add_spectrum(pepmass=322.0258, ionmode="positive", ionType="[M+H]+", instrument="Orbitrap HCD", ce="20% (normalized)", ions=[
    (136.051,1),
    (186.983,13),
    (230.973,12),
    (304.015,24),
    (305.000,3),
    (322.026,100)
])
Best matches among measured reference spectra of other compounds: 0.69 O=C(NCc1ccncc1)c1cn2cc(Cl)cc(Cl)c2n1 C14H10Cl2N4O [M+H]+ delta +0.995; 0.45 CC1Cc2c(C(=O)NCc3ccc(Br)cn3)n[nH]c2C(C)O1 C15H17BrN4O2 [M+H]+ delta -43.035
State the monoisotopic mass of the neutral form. 321.0184
Candidate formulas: C10H12ClN3O5S (-0.3 ppm), C13H9Cl2N5O (+0.3 ppm), C7H14F2N3O3PS2 (+0.9 ppm), C11H5ClFN7O2 (+2.5 ppm); 41 CHNOPSFCl formulas within 5 ppm
Elemental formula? C13H9Cl2N5O
Assigned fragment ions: 304.015 C13H8Cl2N5+, 186.983 C7H5Cl2N2+
Functional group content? amide, pyridine, imidazole, aryl chloride
Best-matching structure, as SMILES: O=C(NNc1ccccn1)c1cn2cc(Cl)cc(Cl)c2n1
